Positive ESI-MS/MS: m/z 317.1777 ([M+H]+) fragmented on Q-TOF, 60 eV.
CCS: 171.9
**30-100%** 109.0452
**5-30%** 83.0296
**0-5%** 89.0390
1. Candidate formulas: C17H21FN4O (+1.5 ppm), C14H22F2N4O2 (-2.1 ppm), C14H25FN4OS (-9.1 ppm); 25 CHNOPSFCl formulas within 10 ppm
2. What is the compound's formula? C17H21FN4O
3. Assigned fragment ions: 109.0452 C7H6F+
4. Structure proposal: o1nc(C2CC2)nc1N1CCCN(Cc2ccccc2F)CC1
